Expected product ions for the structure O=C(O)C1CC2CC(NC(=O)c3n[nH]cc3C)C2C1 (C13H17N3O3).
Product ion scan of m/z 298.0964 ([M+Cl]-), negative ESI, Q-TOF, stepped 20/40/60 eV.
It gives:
298.098: 0.068; 262.120: 1.000 "C13H16N3O3-"; 244.109: 0.434 "C13H14N3O2-"; 173.108: 0.028; 150.066: 0.070 "C7H8N3O-"; 124.051: 0.043 "C5H6N3O-"; 81.046: 0.073 "C4H5N2-"
CCS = 165.4
